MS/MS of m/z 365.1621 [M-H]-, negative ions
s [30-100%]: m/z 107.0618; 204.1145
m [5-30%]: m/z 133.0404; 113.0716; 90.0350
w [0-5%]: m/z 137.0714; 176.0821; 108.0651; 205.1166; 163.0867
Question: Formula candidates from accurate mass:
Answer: C12H24ClFN8O2 (-0.3 ppm), C20H22N4O3 (+0.5 ppm), C16H30O7S (-5.0 ppm); 64 CHNOPSFCl formulas within 10 ppm
Question: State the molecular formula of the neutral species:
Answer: C20H22N4O3
Question: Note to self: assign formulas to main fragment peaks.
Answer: 204.1145 C11H14N3O-; 133.0404 C7H5N2O-; 113.0716 C5H9N2O-; 107.0618 C6H7N2-; 90.0350 C6H4N-
Question: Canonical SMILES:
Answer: NC(=O)Nc1cccc(NC(=O)C2CCCN2C(=O)Cc2ccccc2)c1
Question: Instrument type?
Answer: Bruker timsTOF Pro 2
Question: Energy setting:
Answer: 60 eV
Question: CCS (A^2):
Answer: 192.9
